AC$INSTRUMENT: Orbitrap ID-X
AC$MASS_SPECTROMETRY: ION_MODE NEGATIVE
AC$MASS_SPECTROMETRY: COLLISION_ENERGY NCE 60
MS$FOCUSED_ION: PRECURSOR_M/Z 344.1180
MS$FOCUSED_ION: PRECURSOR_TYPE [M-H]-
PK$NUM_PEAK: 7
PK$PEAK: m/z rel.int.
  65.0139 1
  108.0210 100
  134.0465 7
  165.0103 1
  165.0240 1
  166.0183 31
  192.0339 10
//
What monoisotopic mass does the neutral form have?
345.1259
Candidate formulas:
C16H19N5O2S (-1.9 ppm), C8H21ClFN9OS (-2.8 ppm), C15H24Cl2F3N (+4.3 ppm), C11H22F3N5S2 (-4.6 ppm); 30 CHNOPSFCl formulas within 5 ppm
Provide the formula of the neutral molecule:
C16H19N5O2S
Structural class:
Purines and purine derivatives
Functional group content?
thioether; benzene ring; imidazole; pyrimidine
SMILES:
CCCOc1ccc(OCCSc2nc3ncnc(N)c3[nH]2)cc1
